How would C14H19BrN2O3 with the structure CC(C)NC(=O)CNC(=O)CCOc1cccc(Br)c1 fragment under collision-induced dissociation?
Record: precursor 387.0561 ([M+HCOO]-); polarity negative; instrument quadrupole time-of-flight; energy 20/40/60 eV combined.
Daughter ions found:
peak_list <- data.frame(mz = c(78.919, 170.945, 341.050),
  intensity = c(21, 100, 6))
Ion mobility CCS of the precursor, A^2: 183.9
